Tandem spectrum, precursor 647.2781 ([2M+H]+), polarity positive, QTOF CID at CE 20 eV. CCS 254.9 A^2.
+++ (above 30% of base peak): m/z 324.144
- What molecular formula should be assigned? C15H16F3N5
- Exercise: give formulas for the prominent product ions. 324.144 C15H17F3N5+
